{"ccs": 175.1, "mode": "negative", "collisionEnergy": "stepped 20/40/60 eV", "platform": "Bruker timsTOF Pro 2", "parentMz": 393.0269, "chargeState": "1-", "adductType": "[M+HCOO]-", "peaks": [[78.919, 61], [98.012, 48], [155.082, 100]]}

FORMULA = C13H15BrF2N2O2
SMILES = Brc1cc(F)c(F)cc1C(=O)N(CC(N)=O)CC(C)C
